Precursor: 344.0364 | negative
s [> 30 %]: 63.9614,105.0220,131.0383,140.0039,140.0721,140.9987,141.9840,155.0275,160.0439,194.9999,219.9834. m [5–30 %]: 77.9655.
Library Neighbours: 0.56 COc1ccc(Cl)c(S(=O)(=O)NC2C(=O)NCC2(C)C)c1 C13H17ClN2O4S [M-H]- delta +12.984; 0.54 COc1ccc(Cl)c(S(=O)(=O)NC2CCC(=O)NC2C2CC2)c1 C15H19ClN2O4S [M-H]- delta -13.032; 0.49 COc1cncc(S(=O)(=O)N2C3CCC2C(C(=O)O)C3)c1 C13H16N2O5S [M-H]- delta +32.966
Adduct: [M-H]-
Candidate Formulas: C14H16ClNO5S (-0.3 ppm), C16H13ClN3O2P (+0.8 ppm), C10H14F3N3O3S2 (+2.3 ppm), C12H15N3O5S2 (-4.7 ppm); 111 CHNOPSFCl formulas within 10 ppm
Formula: C14H16ClNO5S
Fragments: 219.9834 C7H7ClNO3S-, 160.0439 C6H10NO2S-, 140.0721 C7H10NO2-, 105.0220 C6H3NO-, 63.9614 O2S-
Rdbe: 7
Groups: carboxylic acid, methoxy, sulfonamide, benzene ring, pyrrolidine, aryl chloride
Smiles: COc1ccc(Cl)c(S(=O)(=O)N2C3CCC2C(C(=O)O)C3)c1
Instrument: Bruker timsTOF Pro 2
Collision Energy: 60 eV
Ccs: 169.2
